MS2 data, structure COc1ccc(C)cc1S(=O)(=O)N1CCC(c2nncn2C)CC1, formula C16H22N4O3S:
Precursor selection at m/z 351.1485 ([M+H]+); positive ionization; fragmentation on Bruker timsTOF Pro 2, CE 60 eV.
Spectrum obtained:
124.087 ... 11.4 = C6H10N3+; 122.072 ... 4.9 = C6H8N3+; 110.072 ... 100.0 = C5H8N3+; 97.064 ... 8.4; 91.055 ... 58.0 = C7H7+; 84.056 ... 14.0 = C3H6N3+; 82.066 ... 20.2 = C5H8N+; 77.039 ... 18.1 = C6H5+
